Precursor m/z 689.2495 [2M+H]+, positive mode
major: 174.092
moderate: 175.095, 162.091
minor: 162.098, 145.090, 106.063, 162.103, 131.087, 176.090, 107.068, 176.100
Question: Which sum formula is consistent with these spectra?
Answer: C18H20N2O3S
Question: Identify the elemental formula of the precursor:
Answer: C36H41N4O6S2+
Question: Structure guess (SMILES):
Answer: Cc1occc1SCC(=O)NCc1ccc(N2CCCC2=O)cc1
Question: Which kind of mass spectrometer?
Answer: Bruker timsTOF Pro 2
Question: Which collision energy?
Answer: 60 eV
Question: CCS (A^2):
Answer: 252.9
